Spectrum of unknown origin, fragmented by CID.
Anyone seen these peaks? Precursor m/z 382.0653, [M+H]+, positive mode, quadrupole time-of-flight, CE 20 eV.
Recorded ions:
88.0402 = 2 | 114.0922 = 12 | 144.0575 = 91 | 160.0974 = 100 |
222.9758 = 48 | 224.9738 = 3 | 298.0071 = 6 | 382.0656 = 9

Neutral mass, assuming [M+H]+: 382.0653 - 1.0073 = 381.0580 Da.
The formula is C17H20BrNO4 (+1.2 ppm, RDBE 8).
Candidate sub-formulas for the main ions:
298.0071 C12H13BrNO3+, loss of C5H8O
222.9758 C10H8BrO+, loss of C7H13NO3
160.0974 C7H14NO3+, loss of C10H7BrO
144.0575 C10H8O+, loss of C7H13BrNO3
114.0922 C6H12NO+, loss of C11H9BrO3
Substructures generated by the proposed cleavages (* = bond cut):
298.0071 *N(CC(=O)O)C(=O)C1CC1c1cccc(Br)c1
222.9758 *C(=O)C1CC1c1cccc(Br)c1
160.0974 *N(CC(=O)O)C1CCOCC1
144.0575 *C(=O)C1CC1c1cccc(*)c1
Record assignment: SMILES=O=C(O)CN(C(=O)C1CC1c1cccc(Br)c1)C1CCOCC1; formula=C17H20BrNO4
